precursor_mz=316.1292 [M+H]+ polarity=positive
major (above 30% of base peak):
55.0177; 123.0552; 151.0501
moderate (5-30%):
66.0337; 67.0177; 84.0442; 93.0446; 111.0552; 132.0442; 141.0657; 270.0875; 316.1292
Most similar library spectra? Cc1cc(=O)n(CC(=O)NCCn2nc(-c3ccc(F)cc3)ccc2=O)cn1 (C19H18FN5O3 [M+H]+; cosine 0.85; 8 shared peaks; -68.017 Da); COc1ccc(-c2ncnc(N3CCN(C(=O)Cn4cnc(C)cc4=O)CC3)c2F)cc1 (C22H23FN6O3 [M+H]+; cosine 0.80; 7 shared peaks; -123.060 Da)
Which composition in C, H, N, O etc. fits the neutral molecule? C16H17N3O4
Which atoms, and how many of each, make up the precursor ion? C16H18N3O4+
What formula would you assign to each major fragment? 270.0875 C14H12N3O3+; 151.0501 C7H7N2O2+; 123.0552 C6H7N2O+; 111.0552 C5H7N2O+; 55.0177 C3H3O+
Predicted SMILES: N(C(=O)Cn1cnc(C)cc1=O)c1ccccc1C(=O)OCC
Instrument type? Orbitrap ID-X, MSn scans merged into one pseudo-MS2
CE: merged NCE 20/30/40/60
